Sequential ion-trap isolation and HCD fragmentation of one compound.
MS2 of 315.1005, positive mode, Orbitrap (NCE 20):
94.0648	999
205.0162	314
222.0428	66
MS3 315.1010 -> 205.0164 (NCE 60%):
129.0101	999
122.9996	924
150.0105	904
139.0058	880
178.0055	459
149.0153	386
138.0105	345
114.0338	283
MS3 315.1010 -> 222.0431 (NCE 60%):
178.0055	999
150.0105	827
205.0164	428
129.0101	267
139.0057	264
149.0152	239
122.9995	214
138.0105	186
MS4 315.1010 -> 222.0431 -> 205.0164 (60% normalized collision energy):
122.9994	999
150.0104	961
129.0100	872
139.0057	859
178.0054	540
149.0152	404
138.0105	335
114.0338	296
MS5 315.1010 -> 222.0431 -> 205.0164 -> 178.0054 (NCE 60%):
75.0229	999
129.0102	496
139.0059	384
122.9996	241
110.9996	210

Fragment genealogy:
C16H16ClN4O+ -(C6H10N2)-> C10H6ClN2O+
C16H16ClN4O+ -(C6H7N)-> C10H9ClN3O+ -(H3N)-> C10H6ClN2O+ -(CHN)-> C9H5ClNO+
Q: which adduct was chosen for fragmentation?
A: [M+H]+
Q: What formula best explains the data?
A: C16H15ClN4O
Q: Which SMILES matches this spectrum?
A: CC(NC(=O)c1cn[nH]c1-c1cccc(Cl)c1)c1ccc[nH]1
